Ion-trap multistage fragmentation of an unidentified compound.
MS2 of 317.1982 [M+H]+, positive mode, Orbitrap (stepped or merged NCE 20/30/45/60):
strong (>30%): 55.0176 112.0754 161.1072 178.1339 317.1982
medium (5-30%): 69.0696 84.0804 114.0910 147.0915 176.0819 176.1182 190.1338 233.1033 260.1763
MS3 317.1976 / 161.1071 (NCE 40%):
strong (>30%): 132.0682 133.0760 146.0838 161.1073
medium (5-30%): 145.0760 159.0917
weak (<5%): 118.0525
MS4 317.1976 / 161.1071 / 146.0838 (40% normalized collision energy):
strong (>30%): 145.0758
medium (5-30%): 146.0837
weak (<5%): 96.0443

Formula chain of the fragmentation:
C17H25N4O2+, minus C7H12N2O2 gives C10H13N2+, minus CH3 gives C9H10N2+
{"formula": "C17H24N4O2", "smiles": "Cc1ccnc(C2CCN(C(=O)C3(C)CCC(=O)NC3)CC2)n1"}
